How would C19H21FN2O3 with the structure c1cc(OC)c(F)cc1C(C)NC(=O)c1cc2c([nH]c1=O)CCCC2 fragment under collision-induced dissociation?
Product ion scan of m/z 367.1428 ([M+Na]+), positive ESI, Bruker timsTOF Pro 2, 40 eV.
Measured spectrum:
- 91.054 82 <C7H7+>
- 95.061 53
- 153.072 304 <C9H10FO+>
- 194.034 27
- 198.052 1000 <C10H9NNaO2+>
- 215.083 46
- 251.152 28
- 367.141 44 <C19H21FN2NaO3+>
